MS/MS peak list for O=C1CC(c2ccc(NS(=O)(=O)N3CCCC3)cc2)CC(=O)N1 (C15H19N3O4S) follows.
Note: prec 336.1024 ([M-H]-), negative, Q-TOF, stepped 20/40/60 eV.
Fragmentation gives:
dominant: 336.1026	202.0746	117.0587. intermediate: 201.0676	160.0643	116.0506. minor: 265.0296	159.0568	115.0432	143.0374	266.0378	294.0915.
